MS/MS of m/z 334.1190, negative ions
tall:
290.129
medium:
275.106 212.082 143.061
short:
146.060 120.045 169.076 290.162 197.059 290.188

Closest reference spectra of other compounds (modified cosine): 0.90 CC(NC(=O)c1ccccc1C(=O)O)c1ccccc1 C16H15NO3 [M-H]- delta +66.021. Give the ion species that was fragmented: [M-H]-. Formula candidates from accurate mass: C15H21F3NO2P (+0.2 ppm), C13H18N7O2P (+0.9 ppm), C19H17N3O3 (-2.1 ppm), C12H14FN9O2 (+2.5 ppm); 28 CHNOPSFCl formulas within 5 ppm. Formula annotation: C19H17N3O3. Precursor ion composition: C19H16N3O3-. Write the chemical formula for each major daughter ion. 290.129 C18H16N3O-, 212.082 C12H10N3O-, 143.061 C9H7N2-. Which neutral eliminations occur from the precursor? CO2 (carbon dioxide) to 290.129. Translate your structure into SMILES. CC(NC(=O)c1ccccc1C(=O)O)c1ccc(-n2ccnc2)cc1. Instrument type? Orbitrap ID-X. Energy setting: 30% (normalized).
